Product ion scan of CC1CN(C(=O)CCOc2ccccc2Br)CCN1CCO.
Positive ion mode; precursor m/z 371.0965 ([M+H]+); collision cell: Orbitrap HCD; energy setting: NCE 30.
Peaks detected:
"Peak m/z","I","ion"
"88.0756","11","C4H10NO+"
"127.1230","9","C7H15N2+"
"138.0914","25","C8H12NO+"
"142.0862","26","C7H12NO2+"
"145.1335","100","C7H17N2O+"
"156.1018","6","C8H14NO2+"
"199.1442","41","C10H19N2O2+"
"226.9705","7","C9H8BrO2+"
"310.0441","72","C14H17BrNO2+"
"314.0390","75","C13H17BrNO3+"
"328.0543","15","C14H19BrNO3+"
"371.0965","36","C16H24BrN2O3+"
